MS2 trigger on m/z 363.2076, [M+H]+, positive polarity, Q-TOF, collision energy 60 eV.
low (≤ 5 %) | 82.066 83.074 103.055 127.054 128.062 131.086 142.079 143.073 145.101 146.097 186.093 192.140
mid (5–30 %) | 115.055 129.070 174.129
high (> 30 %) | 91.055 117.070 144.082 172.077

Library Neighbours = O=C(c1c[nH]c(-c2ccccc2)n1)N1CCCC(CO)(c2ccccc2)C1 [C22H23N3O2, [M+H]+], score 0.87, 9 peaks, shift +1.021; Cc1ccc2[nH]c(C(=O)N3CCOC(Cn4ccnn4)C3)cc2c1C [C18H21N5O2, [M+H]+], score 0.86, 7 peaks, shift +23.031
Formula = C23H26N2O2
Smiles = Cc1cc(C)c2cc(C(=O)N3CCCC(CO)(c4ccccc4)C3)[nH]c2c1
